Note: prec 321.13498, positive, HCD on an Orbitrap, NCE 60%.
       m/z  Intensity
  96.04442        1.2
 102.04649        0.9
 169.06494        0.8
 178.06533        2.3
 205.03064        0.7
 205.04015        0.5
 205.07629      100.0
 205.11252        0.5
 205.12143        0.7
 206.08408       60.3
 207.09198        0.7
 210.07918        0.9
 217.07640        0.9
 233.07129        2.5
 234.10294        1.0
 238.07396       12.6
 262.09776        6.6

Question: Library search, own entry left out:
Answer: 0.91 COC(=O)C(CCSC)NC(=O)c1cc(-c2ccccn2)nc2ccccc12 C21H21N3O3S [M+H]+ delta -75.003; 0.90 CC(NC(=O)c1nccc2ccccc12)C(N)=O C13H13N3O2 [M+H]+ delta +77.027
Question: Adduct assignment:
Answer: [M+H]+
Question: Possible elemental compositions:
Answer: C11H21F4N2O2P (+0.1 ppm), C12H21ClF4N2O (-0.5 ppm), C18H16N4O2 (+1.2 ppm), C12H22Cl2N6 (-1.9 ppm), C14H25Cl2F3 (-2.6 ppm); 25 CHNOPSFCl formulas within 5 ppm
Question: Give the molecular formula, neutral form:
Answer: C18H16N4O2
Question: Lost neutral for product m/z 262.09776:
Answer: C2H5NO
Question: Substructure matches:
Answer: amide; benzene ring; pyridine
Question: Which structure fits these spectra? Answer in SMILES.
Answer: CNC(=O)CNC(=O)c1cc(-c2ccccn2)nc2ccccc12
